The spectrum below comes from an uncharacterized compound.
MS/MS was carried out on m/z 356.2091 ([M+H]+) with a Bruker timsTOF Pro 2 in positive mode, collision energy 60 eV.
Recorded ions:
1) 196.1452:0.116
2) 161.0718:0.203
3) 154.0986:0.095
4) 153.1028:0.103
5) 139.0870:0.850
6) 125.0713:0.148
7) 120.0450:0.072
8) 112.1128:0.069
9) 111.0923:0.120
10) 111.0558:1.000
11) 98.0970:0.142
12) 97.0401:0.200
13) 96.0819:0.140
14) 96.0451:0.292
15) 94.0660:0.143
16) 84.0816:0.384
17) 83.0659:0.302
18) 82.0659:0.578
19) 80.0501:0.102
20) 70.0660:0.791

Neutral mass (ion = [M+H]+): 356.2091 - 1.0073 = 355.2018 Da.
How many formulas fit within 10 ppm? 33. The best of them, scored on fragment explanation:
C16H26FN5O3 -0.4 ppm, 95%
C17H30N3O3P -1.8 ppm, 95%
C19H25N5O2 +2.8 ppm, 95%
Rather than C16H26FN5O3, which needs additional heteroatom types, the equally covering C19H25N5O2 is selected (+2.8 ppm, RDBE 10).
Main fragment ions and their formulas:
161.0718 C9H9N2O+, loss of C10H17N3O
139.0870 C7H11N2O+, loss of C12H15N3O
125.0713 C6H9N2O+, loss of C13H17N3O
111.0558 C5H7N2O+, loss of C14H19N3O
97.0401 C4H5N2O+, loss of C15H21N3O
96.0451 C5H6NO+, loss of C14H20N4O
84.0816 C5H10N+, loss of C14H16N4O2; tetrahydropyridinium (piperidine type)
82.0659 C5H8N+, loss of C14H18N4O2
70.0660 C4H8N+, loss of C15H18N4O2
Fragment-to-structure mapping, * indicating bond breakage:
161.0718 *c1nc2ccccc2c(=O)n1C
125.0713 *C1NC(=O)N(C(C)C)C1*
Compound: CC(C)N1C(=O)NC2CN(Cc3nc4ccccc4c(=O)n3C)CCC21; Formula: C19H25N5O2
